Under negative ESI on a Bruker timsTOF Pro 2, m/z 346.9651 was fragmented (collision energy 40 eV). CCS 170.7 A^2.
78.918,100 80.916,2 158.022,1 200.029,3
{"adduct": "[M-H]-", "formula": "C12H8BrF3N2O2", "groups": "amide, benzene ring, trifluoromethyl, aryl bromide", "smiles": "O=C(Cc1ccon1)Nc1cc(C(F)(F)F)ccc1Br"}
